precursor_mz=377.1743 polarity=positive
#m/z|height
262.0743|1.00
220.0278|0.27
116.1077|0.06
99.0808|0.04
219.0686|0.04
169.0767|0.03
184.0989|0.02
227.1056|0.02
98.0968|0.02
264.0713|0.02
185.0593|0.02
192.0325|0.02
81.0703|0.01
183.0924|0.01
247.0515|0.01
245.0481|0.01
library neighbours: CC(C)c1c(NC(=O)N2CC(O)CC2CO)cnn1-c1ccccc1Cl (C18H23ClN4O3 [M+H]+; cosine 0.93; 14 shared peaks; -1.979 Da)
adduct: [M+H]+
candidate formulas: C19H25ClN4O2 (+1.1 ppm), C14H26Cl2N8 (+3.4 ppm), C13H26F2N2O8 (+3.5 ppm), C14H25ClF4N4O (+4.6 ppm), C13H30Cl2N4O4 (+6.9 ppm); 94 CHNOPSFCl formulas within 10 ppm
formula: C19H25ClN4O2
precursor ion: C19H26ClN4O2+
smiles: CC(C)c1c(NC(=O)N2CCCC2(C)CO)cnn1-c1ccccc1Cl
instrument: Bruker timsTOF Pro 2
collision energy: 40 eV
ccs: 190.1
